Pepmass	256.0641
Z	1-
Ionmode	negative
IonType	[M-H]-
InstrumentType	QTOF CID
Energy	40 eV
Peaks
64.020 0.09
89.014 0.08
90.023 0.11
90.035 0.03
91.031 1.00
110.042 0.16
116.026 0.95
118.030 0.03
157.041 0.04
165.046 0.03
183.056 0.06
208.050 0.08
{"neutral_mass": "257.0713", "precursor_ion": "C12H7FN5O-", "fragments": "110.042 C6H5FN-; 90.035 C6H4N-", "formula": "C12H8FN5O", "rdbe": "11", "groups": "amide; benzene ring; pyridine; aryl fluoride", "smiles": "O=C(Nc1ccccc1F)c1ccc2nnnn2c1"}
